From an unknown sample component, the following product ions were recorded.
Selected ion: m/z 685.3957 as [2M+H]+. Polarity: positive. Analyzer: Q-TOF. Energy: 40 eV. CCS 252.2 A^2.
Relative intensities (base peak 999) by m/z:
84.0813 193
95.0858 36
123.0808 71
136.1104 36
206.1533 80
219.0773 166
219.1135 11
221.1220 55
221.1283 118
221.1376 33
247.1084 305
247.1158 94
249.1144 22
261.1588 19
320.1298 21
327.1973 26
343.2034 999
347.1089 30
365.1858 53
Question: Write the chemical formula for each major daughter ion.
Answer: 343.2034 C20H27N2O3+, 247.1084 C13H15N2O3+, 221.1283 C12H17N2O2+, 219.0773 C11H11N2O3+, 206.1533 C13H20NO+, 136.1104 C9H14N+, 123.0808 C8H11O+, 84.0813 C5H10N+
Question: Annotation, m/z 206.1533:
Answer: C13H20NO+
Question: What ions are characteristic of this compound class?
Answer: 84.0813 = tetrahydropyridinium (piperidine type)
Question: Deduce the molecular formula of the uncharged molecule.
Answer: C20H26N2O3
Question: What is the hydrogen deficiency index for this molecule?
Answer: 9
Question: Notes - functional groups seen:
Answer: carboxylic acid; amide; aniline nitrogen; benzene ring; piperidine
Question: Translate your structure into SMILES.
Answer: O=C(O)c1cccc(NC2CCN(C(=O)C(C3CC3)C3CC3)CC2)c1
